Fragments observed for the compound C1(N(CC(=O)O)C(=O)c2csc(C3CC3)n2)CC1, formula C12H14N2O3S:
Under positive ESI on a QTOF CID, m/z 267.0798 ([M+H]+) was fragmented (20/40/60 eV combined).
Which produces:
70.0654; 50 / 80.0496; 43 / 84.9746; 22 / 97.0113; 139 / 124.0224; 151 / 152.0172; 999 / 154.0131; 61 / 170.0276; 79 / 267.0792; 31
